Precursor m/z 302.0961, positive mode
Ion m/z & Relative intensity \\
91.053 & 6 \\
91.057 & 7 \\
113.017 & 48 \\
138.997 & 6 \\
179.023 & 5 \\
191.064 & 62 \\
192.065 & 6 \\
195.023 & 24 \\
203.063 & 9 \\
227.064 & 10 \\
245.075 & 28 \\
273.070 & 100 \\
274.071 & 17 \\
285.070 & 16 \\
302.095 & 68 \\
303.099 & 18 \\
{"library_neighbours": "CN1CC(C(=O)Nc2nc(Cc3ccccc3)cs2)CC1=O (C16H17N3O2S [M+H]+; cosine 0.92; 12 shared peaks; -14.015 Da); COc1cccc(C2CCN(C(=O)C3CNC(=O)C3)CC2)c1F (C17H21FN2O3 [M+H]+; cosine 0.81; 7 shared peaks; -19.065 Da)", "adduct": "[M+H]+", "candidate_formulas": "C15H15N3O2S (+1.1 ppm), C13H17FNO4P (+3.0 ppm), C12H19ClF3NS (+3.1 ppm), C10H10F3N7O (-3.6 ppm), C13H14F3N3S (+9.2 ppm); 44 CHNOPSFCl formulas within 10 ppm", "formula": "C15H15N3O2S", "fragments": "285.070 C15H13N2O2S+; 273.070 C14H13N2O2S+; 245.075 C13H13N2OS+; 227.064 C13H11N2S+; 203.063 C11H11N2S+; 195.023 C8H7N2O2S+; 191.064 C10H11N2S+; 113.017 C4H5N2S+", "neutral_losses": "H3N (ammonia) to 285.070", "smiles": "O=C1CC(C(=O)Nc2nc(Cc3ccccc3)cs2)CN1", "instrument": "Bruker timsTOF Pro 2", "collision_energy": "stepped 20/40/60 eV", "ccs": "171.5"}
